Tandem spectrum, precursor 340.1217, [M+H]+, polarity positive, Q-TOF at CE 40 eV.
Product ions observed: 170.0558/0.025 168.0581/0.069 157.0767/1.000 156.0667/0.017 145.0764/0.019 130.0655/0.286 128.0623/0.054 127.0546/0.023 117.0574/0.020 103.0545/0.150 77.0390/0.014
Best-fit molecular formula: C19H18ClN3O
Connectivity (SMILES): Cc1cc(C)c(NC(=O)Cn2cc(-c3ccccc3)cn2)c(Cl)c1
Substance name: N-(2-chloro-4,6-dimethylphenyl)-2-(4-phenyl-1H-pyrazol-1-yl)acetamide
